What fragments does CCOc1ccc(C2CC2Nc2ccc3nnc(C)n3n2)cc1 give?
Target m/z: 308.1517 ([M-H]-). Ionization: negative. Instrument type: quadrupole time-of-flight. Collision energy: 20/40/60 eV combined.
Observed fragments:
ABUNDANT [above 30% of base peak]: m/z 133.052 [C6H5N4-]	279.113 [C15H13N5O-]	308.153 [C17H18N5O-]
LESS ABUNDANT [5-30%]: m/z 106.041	108.057	144.046 [C9H6NO-]	183.056	278.105 [C15H12N5O-]	281.141 [C16H17N4O-]
LOW ABUNDANCE [below 5%]: m/z 89.014	93.036 [C6H5O-]	118.030	186.079 [C9H8N5-]	237.078	252.102 [C14H12N4O-]	263.093 [C15H11N4O-]
CCS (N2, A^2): 180.9
